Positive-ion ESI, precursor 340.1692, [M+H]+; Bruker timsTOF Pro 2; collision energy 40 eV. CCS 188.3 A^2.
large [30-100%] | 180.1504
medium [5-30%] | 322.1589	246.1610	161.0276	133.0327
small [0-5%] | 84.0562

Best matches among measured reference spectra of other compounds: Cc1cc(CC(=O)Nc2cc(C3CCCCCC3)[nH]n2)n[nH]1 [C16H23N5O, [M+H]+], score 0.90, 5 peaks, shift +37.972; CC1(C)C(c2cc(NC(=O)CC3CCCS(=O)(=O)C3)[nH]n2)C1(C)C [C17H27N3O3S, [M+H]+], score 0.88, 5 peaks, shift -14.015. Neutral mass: 339.1617. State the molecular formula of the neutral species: C16H25N3O3S. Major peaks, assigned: 322.1589 C16H24N3O2S+, 246.1610 C14H20N3O+, 180.1504 C10H18N3+, 161.0276 C6H9O3S+, 133.0327 C5H9O2S+. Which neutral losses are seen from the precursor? H2O (water) to 322.1589. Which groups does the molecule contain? amide; sulfone; pyrazole. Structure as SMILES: O=C(CC1CCS(=O)(=O)C1)Nc1cc(CC2CCCCC2)n[nH]1.
